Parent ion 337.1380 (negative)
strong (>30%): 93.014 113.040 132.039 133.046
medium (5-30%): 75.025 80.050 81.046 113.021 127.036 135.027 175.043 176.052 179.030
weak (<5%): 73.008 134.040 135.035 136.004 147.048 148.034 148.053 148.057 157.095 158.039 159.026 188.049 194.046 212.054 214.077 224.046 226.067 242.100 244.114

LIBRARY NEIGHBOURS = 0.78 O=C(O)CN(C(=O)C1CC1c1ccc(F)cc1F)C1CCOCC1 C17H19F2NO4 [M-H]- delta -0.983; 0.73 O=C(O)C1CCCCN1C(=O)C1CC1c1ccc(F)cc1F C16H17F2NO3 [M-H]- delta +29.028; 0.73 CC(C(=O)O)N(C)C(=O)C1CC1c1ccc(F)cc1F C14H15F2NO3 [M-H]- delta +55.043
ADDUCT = [M-H]-
CANDIDATE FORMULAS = C14H21F3N2O4 (-0.2 ppm), C12H24ClFN6S (-0.9 ppm), C17H20F2N2O3 (+3.2 ppm), C10H17F3N8O2 (+7.7 ppm), C12H23FN4O4S (+8.5 ppm); 52 CHNOPSFCl formulas within 10 ppm
FORMULA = C17H20F2N2O3
FRAGMENTS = 176.052 C10H7FNO-; 133.046 C9H6F-; 113.040 C9H5-; 113.021 C6H3F2-; 93.014 C6H2F-
SMILES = CC1(NCC(=O)O)CCN(C(=O)C2CC2c2ccc(F)cc2F)C1
INSTRUMENT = Bruker timsTOF Pro 2
COLLISION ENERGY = 60 eV
CCS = 186.6
